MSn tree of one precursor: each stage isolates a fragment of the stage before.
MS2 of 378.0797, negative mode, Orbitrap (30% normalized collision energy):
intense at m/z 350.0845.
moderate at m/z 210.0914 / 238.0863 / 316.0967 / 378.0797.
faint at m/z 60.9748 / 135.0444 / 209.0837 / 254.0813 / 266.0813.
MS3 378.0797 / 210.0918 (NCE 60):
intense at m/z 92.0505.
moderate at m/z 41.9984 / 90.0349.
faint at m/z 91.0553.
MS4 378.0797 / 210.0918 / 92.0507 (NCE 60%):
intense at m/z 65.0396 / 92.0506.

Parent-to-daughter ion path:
C21H16NO4S-, minus C7H4O3S gives C14H12NO-, minus C8H6O gives C6H6N-
- Ionization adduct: [M-H]-
- Based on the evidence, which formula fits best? C21H17NO4S
- Which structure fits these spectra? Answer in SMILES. Cc1ccc(C(=O)Nc2cccc(C(=O)OCC(=O)c3cccs3)c2)cc1
